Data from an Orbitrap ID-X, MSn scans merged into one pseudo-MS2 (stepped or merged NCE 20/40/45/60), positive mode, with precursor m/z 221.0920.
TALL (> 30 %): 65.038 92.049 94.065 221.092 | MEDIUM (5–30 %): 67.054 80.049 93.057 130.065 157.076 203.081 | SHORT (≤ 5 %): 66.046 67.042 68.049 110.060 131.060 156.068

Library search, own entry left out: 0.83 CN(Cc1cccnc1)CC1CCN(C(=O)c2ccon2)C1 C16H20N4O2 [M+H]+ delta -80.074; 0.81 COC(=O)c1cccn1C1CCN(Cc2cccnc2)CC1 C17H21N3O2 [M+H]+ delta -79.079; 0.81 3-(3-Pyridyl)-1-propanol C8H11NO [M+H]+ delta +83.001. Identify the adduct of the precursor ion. [M+H]+. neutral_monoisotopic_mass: 220.0848. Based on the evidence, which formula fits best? C11H12N2O3. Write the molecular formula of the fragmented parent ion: C11H13N2O3+. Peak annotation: 203.081 C11H11N2O2+; 157.076 C10H9N2+; 130.065 C9H8N+; 94.065 C6H8N+; 93.057 C6H7N+; 92.049 C6H6N+; 80.049 C5H6N+; 67.042 C4H5N+. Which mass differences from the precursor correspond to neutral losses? H2O (water) to 203.081. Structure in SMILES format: C1C(C(=O)O)CC(=O)N1Cc1cccnc1.
